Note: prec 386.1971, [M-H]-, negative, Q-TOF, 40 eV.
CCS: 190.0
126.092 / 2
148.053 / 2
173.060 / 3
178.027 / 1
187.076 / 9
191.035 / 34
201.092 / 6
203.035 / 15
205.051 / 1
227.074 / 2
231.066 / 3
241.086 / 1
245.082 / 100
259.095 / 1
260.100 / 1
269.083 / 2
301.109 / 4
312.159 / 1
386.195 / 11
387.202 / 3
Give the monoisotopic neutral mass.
387.2046
Formula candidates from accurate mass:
C22H29NO5 (-0.5 ppm), C20H34FNOS2 (-5.7 ppm), C14H34ClN5O3S (-7.0 ppm); 62 CHNOPSFCl formulas within 10 ppm
Assigned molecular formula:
C22H29NO5
Any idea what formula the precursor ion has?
C22H28NO5-
Annotated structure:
COc1c(C)c2c(c(O)c1CC=C(C)CCC(=O)N1CCCCC1)C(=O)OC2
